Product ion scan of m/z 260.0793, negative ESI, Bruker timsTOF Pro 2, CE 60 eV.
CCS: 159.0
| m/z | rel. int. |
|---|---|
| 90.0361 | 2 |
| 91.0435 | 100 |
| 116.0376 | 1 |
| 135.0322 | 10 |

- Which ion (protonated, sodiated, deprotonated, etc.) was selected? [M-H]-
- Formula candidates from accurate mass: C11H11N5O3 (+1.5 ppm), C9H13F2N5S (+2.3 ppm), C8H15ClF3N3O (+3.8 ppm), C8H18ClF2N3S (-4.7 ppm), C11H14ClF2N3 (+8.2 ppm); 21 CHNOPSFCl formulas within 10 ppm
- Which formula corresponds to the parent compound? C11H11N5O3
- What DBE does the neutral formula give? 9
- Write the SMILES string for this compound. COC(=O)c1ccc(NC(=O)Cn2cnnn2)cc1
- Assigned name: methyl 4-[2-(1H-1,2,3,4-tetrazol-1-yl)acetamido]benzoate
